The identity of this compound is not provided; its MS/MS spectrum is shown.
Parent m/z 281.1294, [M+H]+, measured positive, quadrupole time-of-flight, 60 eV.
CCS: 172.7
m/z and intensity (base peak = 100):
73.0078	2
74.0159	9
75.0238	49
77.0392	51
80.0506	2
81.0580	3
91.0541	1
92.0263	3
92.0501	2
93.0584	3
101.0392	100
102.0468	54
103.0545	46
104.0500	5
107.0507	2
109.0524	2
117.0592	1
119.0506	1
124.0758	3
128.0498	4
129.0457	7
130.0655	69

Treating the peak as [M+H]+ leaves a neutral of 281.1294 - 1.0073 = 280.1221 Da.
Elemental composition C17H16N2O2 (+3.4 ppm, RDBE 11), picked from 23 formulas within 10 ppm.
Fragments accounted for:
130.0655 C9H8N+, loss of C8H9NO2
103.0545 C8H7+, loss of C9H10N2O2
102.0468 C8H6+, loss of C9H11N2O2
101.0392 C8H5+, loss of C9H12N2O2
77.0392 C6H5+, loss of C11H12N2O2; phenyl
75.0238 C6H3+, loss of C11H14N2O2
74.0159 C6H2+, loss of C11H15N2O2
Fragment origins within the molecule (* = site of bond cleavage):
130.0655 *CNc1cccc(C#C)c1
103.0545 *c1cccc(C#C)c1
102.0468 *c1cccc(C#C)c1
101.0392 *c1cccc(C#C)c1
Pretty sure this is 2-[(3-ethynylphenyl)amino]-N-(3-methoxyphenyl)acetamide, C17H16N2O2, SMILES C#Cc1cccc(NCC(=O)Nc2cccc(OC)c2)c1.
